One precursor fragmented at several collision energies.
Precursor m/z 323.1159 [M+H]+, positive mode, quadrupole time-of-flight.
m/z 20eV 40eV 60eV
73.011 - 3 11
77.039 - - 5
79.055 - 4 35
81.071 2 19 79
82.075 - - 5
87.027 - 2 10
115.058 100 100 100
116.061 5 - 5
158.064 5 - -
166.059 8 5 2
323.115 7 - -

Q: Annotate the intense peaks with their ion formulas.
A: 115.058 C6H11S+; 81.071 C6H9+; 73.011 C3H5S+
Q: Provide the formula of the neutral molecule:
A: C12H17F3N4OS
Q: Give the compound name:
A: 3-[(2-methylthiolan-2-yl)methyl]-1-[1-(2,2,2-trifluoroethyl)-1H-pyrazol-4-yl]urea
Q: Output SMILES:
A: CC1(CNC(=O)Nc2cnn(CC(F)(F)F)c2)CCCS1
